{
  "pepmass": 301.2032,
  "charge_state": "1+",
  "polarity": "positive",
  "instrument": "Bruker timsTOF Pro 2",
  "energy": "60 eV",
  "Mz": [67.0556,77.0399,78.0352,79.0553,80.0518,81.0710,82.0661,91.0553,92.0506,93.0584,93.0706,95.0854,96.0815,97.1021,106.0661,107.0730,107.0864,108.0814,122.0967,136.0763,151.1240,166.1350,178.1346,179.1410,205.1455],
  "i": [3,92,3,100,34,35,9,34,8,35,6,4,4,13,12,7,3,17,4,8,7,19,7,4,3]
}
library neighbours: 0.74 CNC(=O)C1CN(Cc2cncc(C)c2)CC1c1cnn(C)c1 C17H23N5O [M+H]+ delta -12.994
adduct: [M+H]+
neutral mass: 300.1950
formula: C17H24N4O
precursor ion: C17H25N4O+
fragments: 166.1350 C9H16N3+, 108.0814 C7H10N+, 93.0584 C6H7N+, 81.0710 C6H9+, 80.0518 C5H6N+
rdbe: 8
smiles: c12onc(Cn3cc(C4CCCCCC4)nn3)c1CCCC2
